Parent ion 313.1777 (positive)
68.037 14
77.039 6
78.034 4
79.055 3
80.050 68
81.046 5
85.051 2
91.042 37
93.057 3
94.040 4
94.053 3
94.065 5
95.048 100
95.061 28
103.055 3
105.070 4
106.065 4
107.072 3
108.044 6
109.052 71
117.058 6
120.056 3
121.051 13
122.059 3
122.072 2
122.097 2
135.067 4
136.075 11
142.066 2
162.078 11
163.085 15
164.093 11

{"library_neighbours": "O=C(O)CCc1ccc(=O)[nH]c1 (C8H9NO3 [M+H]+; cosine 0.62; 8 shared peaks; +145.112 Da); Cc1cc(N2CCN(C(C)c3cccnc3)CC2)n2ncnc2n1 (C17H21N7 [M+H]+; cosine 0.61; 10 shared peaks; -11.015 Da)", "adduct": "[M+H]+", "neutral_mass": "312.1699", "candidate_formulas": "C14H29ClO5 (+0.2 ppm), C16H20N6O (+1.8 ppm), C15H24F4O2 (-2.6 ppm), C15H30ClFOS (+4.6 ppm); 31 CHNOPSFCl formulas within 10 ppm", "formula": "C16H20N6O", "rdbe": "10", "smiles": "CCCOc1cc(CNc2c(C)c(C)nc3ncnn23)ccn1", "instrument": "Bruker timsTOF Pro 2", "collision_energy": "60 eV", "ccs": "181.8"}
